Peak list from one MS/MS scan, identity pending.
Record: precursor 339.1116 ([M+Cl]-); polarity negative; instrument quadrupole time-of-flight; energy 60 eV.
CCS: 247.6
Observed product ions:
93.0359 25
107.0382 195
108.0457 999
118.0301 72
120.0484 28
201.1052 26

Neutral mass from [M+Cl]-: 339.1116 - 34.9694 = 304.1422 Da.
Q: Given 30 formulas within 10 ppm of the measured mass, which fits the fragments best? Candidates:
C16H20N2O4 -0.4 ppm, 98%
C17H16N6 -4.8 ppm, 98%
C7H19F3N8S +5.4 ppm, 100%
Equally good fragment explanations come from C16H20N2O4 and C7H19F3N8S. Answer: C16H20N2O4, with -0.4 ppm error and RDBE 8.
Diagnostic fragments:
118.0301 C7H4NO-, loss of C9H16ClNO3
108.0457 C6H6NO-, loss of C10H14ClNO3
Observed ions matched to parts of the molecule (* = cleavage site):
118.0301 *C(=O)Nc1ccccc1*
108.0457 *Nc1ccccc1O
Spectrum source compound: O=C(Nc1ccccc1O)C1CCN(C2CCOC2=O)CC1, C16H20N2O4.
